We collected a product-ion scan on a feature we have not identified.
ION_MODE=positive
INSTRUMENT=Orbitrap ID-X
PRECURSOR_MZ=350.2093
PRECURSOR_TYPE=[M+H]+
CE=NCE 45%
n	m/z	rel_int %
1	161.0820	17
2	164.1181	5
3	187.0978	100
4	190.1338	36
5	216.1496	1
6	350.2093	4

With [M+H]+ as the ion type, we get M = 350.2093 - 1.0073 = 349.2020.
Exam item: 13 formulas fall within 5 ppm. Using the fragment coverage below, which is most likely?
C19H23N7 +1.5 ppm, 100%
C16H24FN7O -1.8 ppm, 100%
C18H27F4NO -2.4 ppm, 63%
C18H28ClN5 -3.7 ppm, 100%
Candidate C19H23N7 preferred (+1.5 ppm, RDBE 12); candidates such as C18H28ClN5 achieve the same coverage only with more heteroatom kinds.
Peak-by-peak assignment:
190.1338 C11H16N3+, loss of C8H8N4
187.0978 C10H11N4+, loss of C9H13N3
164.1181 C9H14N3+, loss of C10H10N4
161.0820 C8H9N4+, loss of C11H15N3
Fragmentation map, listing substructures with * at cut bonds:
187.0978 *CCN(CC*)c1ncnc2[nH]ccc12
164.1181 *N(*)c1nc(C2CC2)nc(C)c1C
The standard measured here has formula C19H23N7 and structure Cc1nc(C2CC2)nc(N2CCN(c3ncnc4[nH]ccc34)CC2)c1C.
